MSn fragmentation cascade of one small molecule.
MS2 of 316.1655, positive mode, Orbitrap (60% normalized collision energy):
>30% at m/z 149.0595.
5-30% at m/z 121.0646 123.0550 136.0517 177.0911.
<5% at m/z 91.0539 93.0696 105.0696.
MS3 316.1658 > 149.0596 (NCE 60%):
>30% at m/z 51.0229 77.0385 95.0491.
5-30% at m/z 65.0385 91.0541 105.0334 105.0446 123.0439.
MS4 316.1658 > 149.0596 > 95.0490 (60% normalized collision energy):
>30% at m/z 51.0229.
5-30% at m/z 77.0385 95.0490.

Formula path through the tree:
C17H22N3O3+ -(C8H13N3O)-> C9H9O2+ -(C3H2O)-> C6H7O+
{"adduct": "[M+H]+", "formula": "C17H21N3O3", "smiles": "CCC(NC(=O)c1cnn(C)c1C)c1ccc2c(c1)OCCO2"}
